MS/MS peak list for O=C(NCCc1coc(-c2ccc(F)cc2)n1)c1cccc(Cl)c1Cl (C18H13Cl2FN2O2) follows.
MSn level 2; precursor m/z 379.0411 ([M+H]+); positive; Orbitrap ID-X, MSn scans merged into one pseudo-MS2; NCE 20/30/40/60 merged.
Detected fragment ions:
mz,intensity,formula
379.0408,9,C18H14Cl2FN2O2+
190.0663,100,C11H9FNO+
172.9667,8,
172.9555,23,C7H3Cl2O+
162.0714,9,C10H9FN+
135.0604,5,
123.0352,4,
122.0399,24,
115.0542,2,
113.0397,4,
108.9839,10,C6H2Cl+
75.0229,8,C6H3+
74.0150,3,C6H2+
69.0334,39,
43.0178,5,C2H3O+
41.0386,14,
